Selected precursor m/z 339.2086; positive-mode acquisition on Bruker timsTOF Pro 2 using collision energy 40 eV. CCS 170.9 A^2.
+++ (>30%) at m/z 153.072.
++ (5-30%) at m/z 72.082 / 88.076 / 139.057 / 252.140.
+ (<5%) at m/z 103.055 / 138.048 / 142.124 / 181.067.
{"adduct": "[M+H]+", "formula": "C18H27FN2O3", "smiles": "COc1cccc(CCC(=O)NCC(C)(C)N2CCOCC2)c1F"}
